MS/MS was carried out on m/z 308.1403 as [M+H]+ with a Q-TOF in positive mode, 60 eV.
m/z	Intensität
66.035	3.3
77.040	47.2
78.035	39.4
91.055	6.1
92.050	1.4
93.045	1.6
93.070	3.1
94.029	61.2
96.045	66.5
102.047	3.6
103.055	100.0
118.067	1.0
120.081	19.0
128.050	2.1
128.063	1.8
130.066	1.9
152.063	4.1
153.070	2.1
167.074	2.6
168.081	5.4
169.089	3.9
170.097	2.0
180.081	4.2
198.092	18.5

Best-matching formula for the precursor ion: C18H18N3O2+. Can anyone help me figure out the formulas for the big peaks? 103.055 C8H7+, 96.045 C5H6NO+, 94.029 C5H4NO+. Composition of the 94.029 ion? C5H4NO+. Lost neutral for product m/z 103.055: C10H11N3O2. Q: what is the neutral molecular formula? C18H17N3O2. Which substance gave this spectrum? N-[2-(2-oxo-1,2-dihydropyridin-1-yl)-1-phenylethyl]-1H-pyrrole-2-carboxamide. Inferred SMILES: O=C(NC(Cn1ccccc1=O)c1ccccc1)c1ccc[nH]1.
